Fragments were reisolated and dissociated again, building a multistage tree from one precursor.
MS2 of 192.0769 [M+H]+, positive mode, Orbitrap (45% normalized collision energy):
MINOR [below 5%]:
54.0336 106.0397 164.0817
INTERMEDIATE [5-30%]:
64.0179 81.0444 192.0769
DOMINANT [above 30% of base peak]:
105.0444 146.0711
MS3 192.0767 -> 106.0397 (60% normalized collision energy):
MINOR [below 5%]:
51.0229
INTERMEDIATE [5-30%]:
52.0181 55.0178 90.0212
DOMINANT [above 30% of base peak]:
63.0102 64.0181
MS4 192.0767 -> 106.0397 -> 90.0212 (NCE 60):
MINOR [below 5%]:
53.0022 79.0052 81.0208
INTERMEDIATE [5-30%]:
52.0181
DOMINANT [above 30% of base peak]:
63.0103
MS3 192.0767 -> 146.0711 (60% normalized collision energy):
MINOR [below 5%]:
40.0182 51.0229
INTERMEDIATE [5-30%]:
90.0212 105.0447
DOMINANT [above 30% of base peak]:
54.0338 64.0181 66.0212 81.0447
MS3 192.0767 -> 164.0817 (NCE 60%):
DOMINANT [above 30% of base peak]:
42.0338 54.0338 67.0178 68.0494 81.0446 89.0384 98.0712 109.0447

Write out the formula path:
C9H10N3O2+ -(CH2O2)-> C8H8N3+
C9H10N3O2+ -(CO)-> C8H10N3O+
Q: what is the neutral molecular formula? C9H9N3O2
SMILES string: Cc1cc(C(=O)O)n2nc(C)cc2n1
